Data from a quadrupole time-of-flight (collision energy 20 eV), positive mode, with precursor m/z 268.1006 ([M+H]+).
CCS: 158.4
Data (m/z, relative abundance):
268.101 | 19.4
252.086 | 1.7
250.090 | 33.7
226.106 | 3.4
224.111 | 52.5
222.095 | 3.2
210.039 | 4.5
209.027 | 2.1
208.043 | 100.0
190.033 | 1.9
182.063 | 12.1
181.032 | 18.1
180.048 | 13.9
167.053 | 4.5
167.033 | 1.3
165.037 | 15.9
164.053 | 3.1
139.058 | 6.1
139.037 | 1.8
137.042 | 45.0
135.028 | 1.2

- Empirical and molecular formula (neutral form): C13H17NO3S
- Translate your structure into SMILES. Cc1ccc(C2C(C(=O)O)CC(=O)N2C(C)C)s1
